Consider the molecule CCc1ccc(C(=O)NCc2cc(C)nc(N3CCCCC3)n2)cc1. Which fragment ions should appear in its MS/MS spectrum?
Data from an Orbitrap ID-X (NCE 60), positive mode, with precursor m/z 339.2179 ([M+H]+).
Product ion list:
ms2:
- [79.0538, 0.08, "C6H7+"]
- [103.0538, 0.04, "C8H7+"]
- [105.0695, 0.08, "C8H9+"]
- [123.0799, 0.07]
- [133.0644, 1.00, "C9H9O+"]
- [133.0757, 0.14, "C8H9N2+"]
- [162.1024, 0.05, "C9H12N3+"]
- [206.1525, 0.05, "C11H18N4+"]
